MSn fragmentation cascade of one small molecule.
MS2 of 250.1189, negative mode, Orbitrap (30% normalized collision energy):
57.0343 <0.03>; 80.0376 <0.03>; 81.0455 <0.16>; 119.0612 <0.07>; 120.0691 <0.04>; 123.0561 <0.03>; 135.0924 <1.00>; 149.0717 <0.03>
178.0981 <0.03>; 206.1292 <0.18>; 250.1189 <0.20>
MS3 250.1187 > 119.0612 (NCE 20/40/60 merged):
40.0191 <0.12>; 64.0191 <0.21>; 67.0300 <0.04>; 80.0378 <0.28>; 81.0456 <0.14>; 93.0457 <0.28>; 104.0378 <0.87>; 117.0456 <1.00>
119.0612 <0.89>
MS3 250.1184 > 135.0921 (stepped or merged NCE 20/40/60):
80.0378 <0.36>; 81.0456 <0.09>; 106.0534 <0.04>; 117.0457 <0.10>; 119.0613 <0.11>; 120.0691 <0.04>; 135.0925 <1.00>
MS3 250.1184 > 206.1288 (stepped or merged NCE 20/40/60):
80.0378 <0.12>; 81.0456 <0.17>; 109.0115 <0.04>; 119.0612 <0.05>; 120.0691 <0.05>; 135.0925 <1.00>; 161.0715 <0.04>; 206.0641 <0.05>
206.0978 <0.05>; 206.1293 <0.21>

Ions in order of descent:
C12H16N3O3- -(C5H9NO3)-> C7H7N2-
C12H16N3O3- -(C4H5NO3)-> C8H11N2-
C12H16N3O3- -(CO2)-> C11H16N3O-
Which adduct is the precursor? [M-H]-. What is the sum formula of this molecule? C12H17N3O3. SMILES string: CCN1C(=O)CCC(C(=O)O)C1c1nccn1C.
